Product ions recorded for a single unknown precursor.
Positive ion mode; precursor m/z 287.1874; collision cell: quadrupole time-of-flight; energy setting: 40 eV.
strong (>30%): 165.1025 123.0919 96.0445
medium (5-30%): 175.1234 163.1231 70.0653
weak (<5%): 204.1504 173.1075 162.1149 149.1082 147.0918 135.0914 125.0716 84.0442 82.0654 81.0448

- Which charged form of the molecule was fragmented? [M+H]+
- Assigned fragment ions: 175.1234 C11H15N2+, 165.1025 C9H13N2O+, 163.1231 C10H15N2+, 147.0918 C9H11N2+, 123.0919 C7H11N2+, 96.0445 C5H6NO+, 82.0654 C5H8N+, 70.0653 C4H8N+
- Diagnostic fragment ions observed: 70.0653 = pyrrolinium (proline/pyrrolidine immonium)
- From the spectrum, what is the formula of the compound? C16H22N4O
- Hydrogen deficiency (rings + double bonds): 8
- Identify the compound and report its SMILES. c1(CN2CCCC2c2nc3c([nH]2)CCCC3)ncc(C)o1
